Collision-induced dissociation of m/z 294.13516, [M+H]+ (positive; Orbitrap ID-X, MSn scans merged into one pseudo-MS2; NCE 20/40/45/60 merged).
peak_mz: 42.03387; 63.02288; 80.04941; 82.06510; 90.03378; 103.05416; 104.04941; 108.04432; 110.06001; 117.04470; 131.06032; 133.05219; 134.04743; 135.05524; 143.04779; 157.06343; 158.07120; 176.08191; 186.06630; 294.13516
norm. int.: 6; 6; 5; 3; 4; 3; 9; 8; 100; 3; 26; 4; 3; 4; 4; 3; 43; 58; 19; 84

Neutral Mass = 293.1277
Precursor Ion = C16H16N5O+
Fragments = 186.06630 C10H8N3O+; 158.07120 C9H8N3+; 108.04432 C6H6NO+
Formula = C16H15N5O
Rdbe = 12
Groups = amide, pyridine, pyrazole
Smiles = Cc1cc(NC(=O)c2cncc(-c3cnn(C)c3)c2)ccn1
